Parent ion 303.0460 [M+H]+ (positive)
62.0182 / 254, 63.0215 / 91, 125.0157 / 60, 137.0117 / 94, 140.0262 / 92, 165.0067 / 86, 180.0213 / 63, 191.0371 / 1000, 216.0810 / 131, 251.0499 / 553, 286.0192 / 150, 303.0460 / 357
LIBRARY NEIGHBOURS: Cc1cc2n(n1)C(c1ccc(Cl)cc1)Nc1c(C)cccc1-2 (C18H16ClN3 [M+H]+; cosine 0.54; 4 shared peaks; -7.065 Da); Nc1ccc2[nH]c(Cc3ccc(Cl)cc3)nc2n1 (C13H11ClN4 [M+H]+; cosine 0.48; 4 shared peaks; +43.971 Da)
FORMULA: C16H12Cl2N2
PRECURSOR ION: C16H13Cl2N2+
FRAGMENTS: 286.0192 C16H10Cl2N+, 251.0499 C16H10ClN+, 216.0810 C16H10N+, 191.0371 C10H8ClN2+, 125.0157 C7H6Cl+
NEUTRAL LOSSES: H3N (ammonia) to 286.0192
SMILES: Nc1nc2cc(Cl)ccc2cc1Cc1ccc(Cl)cc1
INSTRUMENT: Orbitrap ID-X
COLLISION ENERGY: NCE 45
